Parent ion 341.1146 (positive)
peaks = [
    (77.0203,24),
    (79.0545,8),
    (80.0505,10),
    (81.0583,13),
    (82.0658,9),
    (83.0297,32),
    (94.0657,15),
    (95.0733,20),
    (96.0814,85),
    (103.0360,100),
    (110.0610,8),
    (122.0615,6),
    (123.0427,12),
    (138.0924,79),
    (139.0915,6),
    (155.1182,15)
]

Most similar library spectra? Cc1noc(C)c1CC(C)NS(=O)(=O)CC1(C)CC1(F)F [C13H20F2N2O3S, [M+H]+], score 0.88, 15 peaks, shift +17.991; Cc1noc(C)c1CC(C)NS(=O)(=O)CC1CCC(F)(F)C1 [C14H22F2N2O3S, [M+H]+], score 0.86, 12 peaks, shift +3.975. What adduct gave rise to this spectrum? [M+H]+. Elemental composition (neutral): C13H19F3N2O3S. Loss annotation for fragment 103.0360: C8H15FN2O3S. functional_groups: sulfonamide, trifluoromethyl. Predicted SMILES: Cc1noc(C)c1CC(C)NS(=O)(=O)CC1(C(F)(F)F)CC1. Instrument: Bruker timsTOF Pro 2. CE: 40 eV. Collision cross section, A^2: 167.0.
